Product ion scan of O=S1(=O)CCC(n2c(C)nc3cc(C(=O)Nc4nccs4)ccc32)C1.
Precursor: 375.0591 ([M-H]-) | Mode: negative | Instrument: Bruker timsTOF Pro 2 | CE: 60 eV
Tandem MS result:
[97.9950, 12] [C3H2N2S-]; [155.0424, 11]; [155.0496, 33]; [168.0533, 15]; [225.0781, 100]
Collision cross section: 199.5
